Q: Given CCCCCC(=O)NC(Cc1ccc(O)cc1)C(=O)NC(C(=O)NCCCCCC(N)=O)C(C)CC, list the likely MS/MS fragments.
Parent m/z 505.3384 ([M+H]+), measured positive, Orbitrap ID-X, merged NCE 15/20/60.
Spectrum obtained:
tall, above 30% of base peak: 86.0961,114.0911,131.1177,136.0754,244.2022. medium, 5-30%: 69.0696. short, below 5%: 91.0539,96.0805,97.0645,119.0489,262.1441.
